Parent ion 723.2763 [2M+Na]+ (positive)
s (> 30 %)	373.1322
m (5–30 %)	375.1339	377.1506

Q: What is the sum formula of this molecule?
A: C21H19FN2O2
Q: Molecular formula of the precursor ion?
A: C42H38F2N4NaO4+
Q: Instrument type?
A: Bruker timsTOF Pro 2
Q: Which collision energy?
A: 20/40/60 eV combined
Q: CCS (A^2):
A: 256.9
